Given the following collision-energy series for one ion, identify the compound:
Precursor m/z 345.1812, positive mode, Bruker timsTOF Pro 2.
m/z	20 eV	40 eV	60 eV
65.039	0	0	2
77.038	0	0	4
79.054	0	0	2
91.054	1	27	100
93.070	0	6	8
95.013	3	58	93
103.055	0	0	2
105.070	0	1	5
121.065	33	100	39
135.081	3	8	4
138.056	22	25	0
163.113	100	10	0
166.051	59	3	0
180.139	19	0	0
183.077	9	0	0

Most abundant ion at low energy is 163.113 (C11H15O+); at high energy it is 91.054 (C7H7+).
1. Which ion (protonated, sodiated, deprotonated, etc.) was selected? [M+H]+
2. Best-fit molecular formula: C19H24N2O4
3. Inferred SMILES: COc1ccccc1CC(C)(C)NC(=O)C(C)NC(=O)c1ccoc1
4. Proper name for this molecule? 2-[(furan-3-yl)formamido]-N-[1-(2-methoxyphenyl)-2-methylpropan-2-yl]propanamide
